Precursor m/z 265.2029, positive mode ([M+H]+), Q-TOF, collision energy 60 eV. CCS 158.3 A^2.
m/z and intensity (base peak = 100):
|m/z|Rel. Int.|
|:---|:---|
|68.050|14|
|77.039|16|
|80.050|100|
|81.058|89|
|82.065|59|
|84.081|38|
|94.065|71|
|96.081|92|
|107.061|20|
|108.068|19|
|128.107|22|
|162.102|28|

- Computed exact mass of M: 264.1950
- Report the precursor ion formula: C14H25N4O+
- formula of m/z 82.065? C5H8N+
- Determine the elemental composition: C14H24N4O
- Functional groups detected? methoxy; tertiary amine; pyrrolidine; pyrimidine
- Proposed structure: COC1CC(CN(C)c2ncc(C)c(C)n2)N(C)C1
